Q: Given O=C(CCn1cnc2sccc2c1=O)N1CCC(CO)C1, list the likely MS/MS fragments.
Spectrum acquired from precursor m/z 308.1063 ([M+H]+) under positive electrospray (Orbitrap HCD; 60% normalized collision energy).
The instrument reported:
- (55.018, 0.64)
- (55.054, 0.04)
- (56.049, 0.07)
- (57.070, 0.03)
- (67.054, 0.08)
- (82.065, 0.05)
- (84.081, 0.48)
- (100.076, 0.04)
- (102.091, 1.00)
- (128.071, 0.07)
- (153.012, 0.48)
- (156.102, 0.28)
